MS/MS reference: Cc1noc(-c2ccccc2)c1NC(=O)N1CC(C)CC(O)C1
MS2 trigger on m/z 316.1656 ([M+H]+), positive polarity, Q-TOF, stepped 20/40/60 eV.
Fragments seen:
strong (>30%): 142.0874 [C7H12NO2+] 98.0971 [C6H12N+]
medium (5-30%): 316.1657 [C17H22N3O3+] 81.0704 [C6H9+] 173.1080 79.0552 [C6H7+]
weak (<5%): 134.0608 124.0761 [C7H10NO+] 116.1078 [C6H14NO+] 105.0342 [C7H5O+] 82.0293 [C4H4NO+] 77.0396 [C6H5+] 220.0666
